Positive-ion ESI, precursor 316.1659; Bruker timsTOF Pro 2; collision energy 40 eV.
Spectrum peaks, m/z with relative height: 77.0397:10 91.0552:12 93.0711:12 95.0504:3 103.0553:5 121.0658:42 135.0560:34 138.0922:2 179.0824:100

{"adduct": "[M+H]+", "formula": "C17H21N3O3", "groups": "amide; furan; pyrazole", "smiles": "CC1Cc2c(C(=O)N3CCCc4occc4C3)n[nH]c2C(C)O1"}
